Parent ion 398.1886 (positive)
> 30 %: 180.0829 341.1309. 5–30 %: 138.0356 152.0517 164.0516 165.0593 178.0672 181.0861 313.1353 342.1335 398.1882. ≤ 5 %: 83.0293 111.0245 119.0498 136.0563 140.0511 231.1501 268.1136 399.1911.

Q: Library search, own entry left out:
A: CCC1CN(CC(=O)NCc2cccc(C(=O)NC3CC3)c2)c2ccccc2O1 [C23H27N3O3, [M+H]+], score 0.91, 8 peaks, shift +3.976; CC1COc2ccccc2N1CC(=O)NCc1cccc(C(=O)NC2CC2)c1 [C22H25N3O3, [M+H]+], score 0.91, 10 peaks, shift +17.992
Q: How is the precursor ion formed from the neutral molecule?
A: [M+H]+
Q: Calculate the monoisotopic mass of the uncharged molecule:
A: 397.1802
Q: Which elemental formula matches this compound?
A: C22H24FN3O3
Q: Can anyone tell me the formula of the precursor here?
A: C22H25FN3O3+
Q: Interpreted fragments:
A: 341.1309 C19H18FN2O3+; 313.1353 C18H18FN2O2+; 180.0829 C10H11FNO+; 178.0672 C10H9FNO+; 165.0593 C9H8FNO+; 164.0516 C9H7FNO+; 152.0517 C8H7FNO+; 138.0356 C7H5FNO+
Q: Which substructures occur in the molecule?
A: amide, aniline nitrogen, benzene ring, aryl fluoride
Q: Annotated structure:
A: CC1CN(CC(=O)NCc2cccc(C(=O)NC3CC3)c2)c2cccc(F)c2O1
Q: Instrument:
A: Bruker timsTOF Pro 2
Q: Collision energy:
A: 20/40/60 eV combined
Q: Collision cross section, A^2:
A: 188.8
